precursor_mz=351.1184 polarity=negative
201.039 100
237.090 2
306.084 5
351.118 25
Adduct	[M-H]-
Candidate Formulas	C15H15F3N6O (-0.8 ppm), C14H25ClF4OS (+1.7 ppm), C11H17N10O2P (-4.8 ppm), C11H19F2N6O3P (+9.2 ppm), C13H25N2O5PS (+9.9 ppm); 88 CHNOPSFCl formulas within 10 ppm
Formula	C15H15F3N6O
Fragments	201.039 C7H4F3N4-
Groups	alcohol; pyridine; pyrimidine; trifluoromethyl
Smiles	Cc1cc(N(CCO)Cc2cccnc2)n2nc(C(F)(F)F)nc2n1
Instrument	Bruker timsTOF Pro 2
Collision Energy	20 eV
Ccs	186.6
